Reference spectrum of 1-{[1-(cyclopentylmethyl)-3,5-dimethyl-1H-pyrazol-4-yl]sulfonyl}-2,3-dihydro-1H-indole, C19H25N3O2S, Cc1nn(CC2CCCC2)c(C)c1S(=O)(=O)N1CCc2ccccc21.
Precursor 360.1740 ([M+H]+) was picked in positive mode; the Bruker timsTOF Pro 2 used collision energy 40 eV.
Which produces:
dominant (over 30%) at m/z 118.0662 [C8H8N+],119.0737 [C8H9N+],161.0390,178.1476 [C11H18N2+].
intermediate (5 to 30%) at m/z 96.0689 [C5H8N2+],97.0767 [C5H9N2+],109.0768 [C6H9N2+],143.0284 [C5H7N2OS+],243.1168,278.0969 [C13H16N3O2S+].
minor (up to 5%) at m/z 83.0861 [C6H11+],91.0546 [C7H7+].
CCS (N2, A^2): 184.6
